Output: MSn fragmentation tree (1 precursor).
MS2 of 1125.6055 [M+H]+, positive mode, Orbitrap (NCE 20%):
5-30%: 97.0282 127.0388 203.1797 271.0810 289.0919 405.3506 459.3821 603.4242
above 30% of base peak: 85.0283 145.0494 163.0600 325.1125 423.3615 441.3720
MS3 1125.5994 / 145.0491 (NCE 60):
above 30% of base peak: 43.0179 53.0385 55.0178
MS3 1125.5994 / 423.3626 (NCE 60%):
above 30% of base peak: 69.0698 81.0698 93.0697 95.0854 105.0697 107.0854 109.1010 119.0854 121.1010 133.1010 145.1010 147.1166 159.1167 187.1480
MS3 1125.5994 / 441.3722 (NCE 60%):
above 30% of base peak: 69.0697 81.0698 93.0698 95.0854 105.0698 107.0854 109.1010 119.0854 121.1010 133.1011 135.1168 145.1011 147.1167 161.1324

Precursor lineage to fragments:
C54H93O24+, minus C48H84O20 gives C6H9O4+
formula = C54H92O24
name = Siamenoside I
smiles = C1(O)C(OC2C(OC(CCC(C)C3CCC4(C)C5CC=C6C(CCC(OC7OC(CO)C(O)C(O)C7O)C6(C)C)C5(C)C(O)CC34C)C(C)(C)O)OC(COC3OC(CO)C(O)C(O)C3O)C(O)C2O)OC(CO)C(O)C1O
main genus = Siraitia
